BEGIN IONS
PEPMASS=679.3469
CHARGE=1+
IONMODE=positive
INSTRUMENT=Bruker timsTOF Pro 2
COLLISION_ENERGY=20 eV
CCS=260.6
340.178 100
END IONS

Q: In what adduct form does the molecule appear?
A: [2M+H]+
Q: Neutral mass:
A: 339.1695
Q: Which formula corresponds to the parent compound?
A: C18H21N5O2
Q: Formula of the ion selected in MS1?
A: C36H43N10O4+
